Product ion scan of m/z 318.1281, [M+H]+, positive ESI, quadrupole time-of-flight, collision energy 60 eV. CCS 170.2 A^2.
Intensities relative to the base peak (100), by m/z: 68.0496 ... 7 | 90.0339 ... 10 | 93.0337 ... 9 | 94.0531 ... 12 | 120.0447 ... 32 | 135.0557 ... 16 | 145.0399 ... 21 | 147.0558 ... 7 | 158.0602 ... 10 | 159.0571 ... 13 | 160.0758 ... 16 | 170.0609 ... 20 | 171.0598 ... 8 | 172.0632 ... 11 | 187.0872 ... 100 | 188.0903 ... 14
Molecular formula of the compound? C16H19N3O2S. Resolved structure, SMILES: O=C(C1CCCN1c1nc2ccccc2o1)N1CCSCC1.
